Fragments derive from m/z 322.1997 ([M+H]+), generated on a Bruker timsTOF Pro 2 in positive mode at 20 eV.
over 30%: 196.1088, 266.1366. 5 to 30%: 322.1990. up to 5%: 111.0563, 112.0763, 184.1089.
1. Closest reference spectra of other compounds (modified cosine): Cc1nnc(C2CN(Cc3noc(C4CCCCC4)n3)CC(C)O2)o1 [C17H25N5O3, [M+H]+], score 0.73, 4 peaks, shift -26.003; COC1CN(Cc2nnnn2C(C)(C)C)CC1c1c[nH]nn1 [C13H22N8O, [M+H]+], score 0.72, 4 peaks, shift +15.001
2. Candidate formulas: C14H23N7O2 (+3.4 ppm), C11H24F5N5 (-8.6 ppm), C22H24FN (+9.8 ppm); 18 CHNOPSFCl formulas within 10 ppm
3. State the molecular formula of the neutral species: C14H23N7O2
4. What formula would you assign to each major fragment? 266.1366 C10H16N7O2+; 196.1088 C9H14N3O2+
5. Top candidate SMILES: Cc1nnc(C2CN(Cc3nnnn3C(C)(C)C)CC(C)O2)o1
